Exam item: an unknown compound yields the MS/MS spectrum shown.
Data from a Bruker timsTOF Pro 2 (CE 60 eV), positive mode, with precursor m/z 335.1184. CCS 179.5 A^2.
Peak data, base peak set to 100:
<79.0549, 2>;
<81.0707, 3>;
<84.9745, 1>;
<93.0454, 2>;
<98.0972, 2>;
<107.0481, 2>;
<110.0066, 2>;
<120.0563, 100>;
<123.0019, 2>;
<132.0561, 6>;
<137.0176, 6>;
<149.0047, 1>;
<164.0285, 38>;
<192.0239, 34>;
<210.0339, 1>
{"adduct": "[M+H]+", "formula": "C15H18N4O3S", "smiles": "Cn1cc(-c2nc(C(=O)NC3(C(=O)O)CCCCC3)cs2)cn1"}
